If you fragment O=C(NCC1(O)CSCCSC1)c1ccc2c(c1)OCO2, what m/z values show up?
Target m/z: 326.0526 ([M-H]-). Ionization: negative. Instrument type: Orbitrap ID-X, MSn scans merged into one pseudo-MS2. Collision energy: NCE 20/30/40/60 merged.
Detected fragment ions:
[58.996, 0.20] <C2H3S->;[91.019, 0.09] <C6H3O->;[98.025, 0.11] <C4H4NO2->;[131.038, 0.31] <C8H5NO->;[159.032, 0.19] <C9H5NO2->;[174.056, 1.00] <C10H8NO2->;[218.046, 0.10] <C11H8NO4->;[220.061, 0.29] <C11H10NO4->;[248.038, 0.10] <C12H10NO3S->;[266.049, 0.17] <C12H12NO4S->;[308.043, 0.09] <C14H14NO3S2->;[326.053, 0.21] <C14H16NO4S2->
